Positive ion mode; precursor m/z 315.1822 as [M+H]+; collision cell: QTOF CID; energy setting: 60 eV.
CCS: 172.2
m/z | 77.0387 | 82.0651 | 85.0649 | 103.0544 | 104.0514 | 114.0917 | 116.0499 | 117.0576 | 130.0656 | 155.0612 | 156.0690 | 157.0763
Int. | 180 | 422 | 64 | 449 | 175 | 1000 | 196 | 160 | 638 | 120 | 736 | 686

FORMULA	C17H22N4O2
FRAGMENTS	157.0763 C10H9N2+, 156.0690 C10H8N2+, 155.0612 C10H7N2+, 114.0917 C6H12NO+, 85.0649 C5H9O+, 82.0651 C5H8N+, 77.0387 C6H5+
GROUPS	amide, methoxy, tertiary amine, benzene ring, pyrrolidine, imidazole
SMILES	C(c1nccn1-c1ccccc1)N1CCCC1(COC)C(N)=O
